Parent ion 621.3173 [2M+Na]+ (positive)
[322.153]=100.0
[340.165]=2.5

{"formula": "C17H21N3O2", "fragments": "322.153 C17H21N3NaO2+", "instrument": "Bruker timsTOF Pro 2", "collision_energy": "20 eV", "ccs": "258.2"}
